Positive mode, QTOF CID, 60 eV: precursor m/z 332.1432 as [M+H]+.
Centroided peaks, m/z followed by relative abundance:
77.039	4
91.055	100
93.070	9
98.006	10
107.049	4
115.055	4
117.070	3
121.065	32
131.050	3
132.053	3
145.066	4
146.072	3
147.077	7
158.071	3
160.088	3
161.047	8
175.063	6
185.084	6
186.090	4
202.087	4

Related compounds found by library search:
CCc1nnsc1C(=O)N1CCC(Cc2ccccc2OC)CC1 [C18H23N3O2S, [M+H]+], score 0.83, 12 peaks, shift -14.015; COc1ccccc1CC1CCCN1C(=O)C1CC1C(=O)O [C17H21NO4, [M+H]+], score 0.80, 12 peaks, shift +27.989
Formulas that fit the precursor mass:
C8H23FN7O2PS (+1.1 ppm), C17H21N3O2S (+1.4 ppm), C14H22FN3O3S (-2.0 ppm), C10H26N3O5PS (+8.6 ppm); 51 CHNOPSFCl formulas within 10 ppm
What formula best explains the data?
C17H21N3O2S
Common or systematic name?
2-[(2-methoxyphenyl)methyl]-N-[(1,3-thiazol-4-yl)methyl]pyrrolidine-1-carboxamide
SMILES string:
c1(CC2CCCN2C(=O)NCc2cscn2)ccccc1OC
